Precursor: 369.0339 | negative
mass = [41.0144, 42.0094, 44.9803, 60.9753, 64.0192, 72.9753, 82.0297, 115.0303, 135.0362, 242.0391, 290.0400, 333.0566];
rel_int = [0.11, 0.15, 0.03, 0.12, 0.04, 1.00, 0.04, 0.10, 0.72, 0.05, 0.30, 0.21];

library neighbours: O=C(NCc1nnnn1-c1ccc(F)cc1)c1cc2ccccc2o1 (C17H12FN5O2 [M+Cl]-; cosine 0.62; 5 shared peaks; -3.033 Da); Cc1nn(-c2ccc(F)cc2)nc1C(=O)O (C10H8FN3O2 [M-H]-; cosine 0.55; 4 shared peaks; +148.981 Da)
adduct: [M+Cl]-
formula: C13H11FN6O2S
precursor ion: C13H11ClFN6O2S-
fragments: 333.0566 C13H10FN6O2S-, 82.0297 C4H4NO-, 72.9753 C2HOS-
neutral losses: ClH (hydrogen chloride) to 333.0566
smiles: Cc1cc(NC(=O)CSc2nnnn2-c2ccccc2F)no1
instrument: Orbitrap ID-X, MSn scans merged into one pseudo-MS2
collision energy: NCE 15/20/40/60 merged
